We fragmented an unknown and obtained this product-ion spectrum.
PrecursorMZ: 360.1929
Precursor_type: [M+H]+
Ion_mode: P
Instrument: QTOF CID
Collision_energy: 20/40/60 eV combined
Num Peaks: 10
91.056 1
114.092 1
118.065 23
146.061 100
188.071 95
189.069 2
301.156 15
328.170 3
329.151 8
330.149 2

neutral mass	359.1845
precursor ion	C19H26N3O4+
neutral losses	CH5N (methylamine) to 329.151
formula	C19H25N3O4
rdbe	9
groups	amide; methoxy; benzene ring; pyrrolidine
smiles	CNC(=O)C1(COC)CCCN1C(=O)c1ccc2c(c1)CCN2C(C)=O
